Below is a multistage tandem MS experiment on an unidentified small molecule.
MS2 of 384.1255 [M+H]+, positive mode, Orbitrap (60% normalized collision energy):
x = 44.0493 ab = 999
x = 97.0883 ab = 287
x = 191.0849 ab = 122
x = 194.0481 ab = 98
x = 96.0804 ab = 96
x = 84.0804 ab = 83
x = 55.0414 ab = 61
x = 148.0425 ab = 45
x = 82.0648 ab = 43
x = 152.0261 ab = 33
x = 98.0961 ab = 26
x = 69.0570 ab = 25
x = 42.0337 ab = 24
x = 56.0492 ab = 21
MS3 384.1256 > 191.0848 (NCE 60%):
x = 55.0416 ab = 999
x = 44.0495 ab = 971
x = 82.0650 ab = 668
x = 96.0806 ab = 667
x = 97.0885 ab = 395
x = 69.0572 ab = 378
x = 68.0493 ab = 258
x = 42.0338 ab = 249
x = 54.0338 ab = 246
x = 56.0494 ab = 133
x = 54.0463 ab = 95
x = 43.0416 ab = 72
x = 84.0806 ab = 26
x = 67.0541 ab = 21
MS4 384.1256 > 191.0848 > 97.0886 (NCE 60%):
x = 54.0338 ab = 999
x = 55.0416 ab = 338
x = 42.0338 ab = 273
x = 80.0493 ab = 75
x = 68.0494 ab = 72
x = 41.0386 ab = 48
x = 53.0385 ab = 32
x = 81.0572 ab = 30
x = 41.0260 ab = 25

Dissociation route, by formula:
C16H23ClN5O2S+ -(C9H8ClN3)-> C7H15N2O2S+ -(CH4NO2S)-> C6H11N+
Question: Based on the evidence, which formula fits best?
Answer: C16H22ClN5O2S
Question: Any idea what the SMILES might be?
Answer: CNS(=O)(=O)C1CCN(Cc2nnc(-c3ccc(Cl)cc3)n2C)CC1
